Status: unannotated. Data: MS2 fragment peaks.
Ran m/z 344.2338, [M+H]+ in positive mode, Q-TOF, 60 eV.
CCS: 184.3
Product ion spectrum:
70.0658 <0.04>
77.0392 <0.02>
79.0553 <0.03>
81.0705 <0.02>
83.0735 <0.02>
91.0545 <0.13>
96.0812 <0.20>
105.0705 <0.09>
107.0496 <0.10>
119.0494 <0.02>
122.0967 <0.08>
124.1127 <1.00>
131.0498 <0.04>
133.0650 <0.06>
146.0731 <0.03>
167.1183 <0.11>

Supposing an [M+H]+ ion, M works out to 344.2338 - 1.0073 = 343.2265 Da.
Elemental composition C20H29N3O2 (+1.6 ppm, RDBE 8), picked from 21 formulas within 10 ppm.
Interpreting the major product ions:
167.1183 C9H15N2O+, loss of C11H15NO
133.0650 C9H9O+, loss of C11H21N3O
124.1127 C8H14N+, loss of C12H16N2O2
122.0967 C8H12N+, loss of C12H18N2O2
107.0496 C7H7O+, loss of C13H23N3O
105.0705 C8H9+, loss of C12H21N3O2
96.0812 C6H10N+, loss of C14H20N2O2
91.0545 C7H7+, loss of C13H23N3O2; benzyl/tropylium
70.0658 C4H8N+, loss of C16H22N2O2; pyrrolinium (proline/pyrrolidine immonium)
Name: 1-[(2-cyclobutoxyphenyl)methyl]-3-(octahydroindolizin-7-yl)urea; Formula: C20H29N3O2; SMILES: O=C(NCc1ccccc1OC1CCC1)NC1CCN2CCCC2C1
